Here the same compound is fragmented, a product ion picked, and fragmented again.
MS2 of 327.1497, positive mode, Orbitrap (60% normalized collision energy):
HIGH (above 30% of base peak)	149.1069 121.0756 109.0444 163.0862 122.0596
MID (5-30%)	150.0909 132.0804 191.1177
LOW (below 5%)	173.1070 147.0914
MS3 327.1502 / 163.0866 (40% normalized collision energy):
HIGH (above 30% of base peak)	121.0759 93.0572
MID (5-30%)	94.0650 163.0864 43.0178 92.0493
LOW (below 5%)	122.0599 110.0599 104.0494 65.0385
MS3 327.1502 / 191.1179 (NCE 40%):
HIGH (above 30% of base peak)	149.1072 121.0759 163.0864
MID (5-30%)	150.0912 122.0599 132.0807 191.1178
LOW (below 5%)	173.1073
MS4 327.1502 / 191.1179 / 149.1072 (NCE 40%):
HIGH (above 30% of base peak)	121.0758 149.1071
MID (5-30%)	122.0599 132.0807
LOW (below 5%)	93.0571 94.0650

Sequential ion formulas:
C19H20FN2O2+, minus C10H9FO gives C9H11N2O+
C19H20FN2O2+, minus C8H5FO gives C11H15N2O+, minus C2H2O gives C9H13N2+
Which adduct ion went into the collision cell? [M+H]+. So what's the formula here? C19H19FN2O2. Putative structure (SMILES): CC(=O)Nc1cccc2c1CCCN2C(=O)Cc1cccc(F)c1.
